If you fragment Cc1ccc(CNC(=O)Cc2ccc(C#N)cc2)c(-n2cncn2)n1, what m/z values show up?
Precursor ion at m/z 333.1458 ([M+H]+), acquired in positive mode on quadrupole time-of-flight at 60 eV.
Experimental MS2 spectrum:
m [5 to 30%]: m/z 117.057 [C8H7N+], 89.039 [C7H5+], 118.065 [C8H8N+], 104.050 [C7H6N+], 158.059 [C10H8NO+], 121.077 [C7H9N2+], 77.039 [C6H5+], 102.034 [C7H4N+], 94.065 [C6H8N+], 118.053 [C7H6N2+]
s [over 30%]: m/z 119.061 [C7H7N2+], 146.072, 116.050 [C8H6N+], 173.083 [C9H9N4+], 91.055 [C7H7+], 92.051 [C6H6N+]
Collision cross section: 182.0
